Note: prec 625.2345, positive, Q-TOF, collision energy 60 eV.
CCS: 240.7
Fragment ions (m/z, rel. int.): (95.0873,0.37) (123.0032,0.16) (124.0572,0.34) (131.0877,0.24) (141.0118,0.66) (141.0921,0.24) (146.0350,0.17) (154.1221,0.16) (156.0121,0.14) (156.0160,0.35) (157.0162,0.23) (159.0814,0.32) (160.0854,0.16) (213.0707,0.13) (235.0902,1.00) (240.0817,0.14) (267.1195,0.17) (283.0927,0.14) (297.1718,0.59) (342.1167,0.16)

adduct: [2M+H]+
formula: C14H20N2O4S
groups: carboxylic acid; amide; methoxy; thiazole
smiles: COCc1ncsc1C(=O)NC1(C(=O)O)CCCCCC1
name: 1-[4-(methoxymethyl)-1,3-thiazole-5-amido]cycloheptane-1-carboxylic acid
